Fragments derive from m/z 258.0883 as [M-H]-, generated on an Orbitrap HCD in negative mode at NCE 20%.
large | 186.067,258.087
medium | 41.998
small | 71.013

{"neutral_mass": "259.0957", "formula": "C13H13N3O3", "diagnostic_ions": "41.998 = cyanate", "smiles": "O=C(O)CCNC(=O)c1cccc(-n2ccnc2)c1"}
